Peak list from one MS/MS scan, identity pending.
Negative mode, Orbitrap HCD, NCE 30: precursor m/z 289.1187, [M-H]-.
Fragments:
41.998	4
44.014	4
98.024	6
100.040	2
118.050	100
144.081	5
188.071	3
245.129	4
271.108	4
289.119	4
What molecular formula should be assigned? C15H18N2O4. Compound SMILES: c12ccccc1n(CC(=O)NC(CCO)C(=O)O)c(C)c2.
